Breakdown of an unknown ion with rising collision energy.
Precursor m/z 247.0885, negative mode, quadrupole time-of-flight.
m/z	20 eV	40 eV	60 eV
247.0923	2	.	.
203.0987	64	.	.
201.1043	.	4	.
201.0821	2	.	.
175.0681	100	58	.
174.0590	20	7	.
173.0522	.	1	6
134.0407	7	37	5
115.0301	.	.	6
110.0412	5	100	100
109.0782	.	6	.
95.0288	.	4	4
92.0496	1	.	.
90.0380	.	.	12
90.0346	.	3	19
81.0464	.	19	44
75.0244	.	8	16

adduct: [M-H]-
fragments: 203.0987 C12H12FN2-; 175.0681 C10H8FN2-; 90.0346 C6H4N-; 81.0464 C4H5N2-; 75.0244 C6H3-
formula: C13H13FN2O2
smiles: c1nn(-c2cccc(F)c2)c(CCC)c1C(=O)O
name: 1-(3-fluorophenyl)-5-propyl-1H-pyrazole-4-carboxylic acid
